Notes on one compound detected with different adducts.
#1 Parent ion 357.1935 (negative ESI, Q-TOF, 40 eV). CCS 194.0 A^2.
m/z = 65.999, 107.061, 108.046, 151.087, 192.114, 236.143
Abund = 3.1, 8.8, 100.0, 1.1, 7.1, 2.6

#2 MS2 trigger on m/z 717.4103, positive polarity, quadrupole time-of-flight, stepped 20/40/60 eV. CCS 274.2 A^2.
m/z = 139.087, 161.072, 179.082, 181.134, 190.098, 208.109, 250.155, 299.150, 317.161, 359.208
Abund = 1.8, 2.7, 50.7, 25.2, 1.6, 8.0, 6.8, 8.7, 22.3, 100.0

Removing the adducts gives 358.2008 from 357.1935 as [M-H]-, 358.2015 from 717.4103 as [2M+H]+.
Assigned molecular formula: C19H26N4O3
Which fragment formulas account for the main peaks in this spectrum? from the [M-H]- precursor, 192.114 C10H14N3O-, 108.046 C6H6NO-, 107.061 C6H7N2-, 65.999 C3NO-
Elucidated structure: c1(C2CC2)cc(CN(C(=O)c2n[nH]c3c2CC(C)OC3C)C(C)C)no1
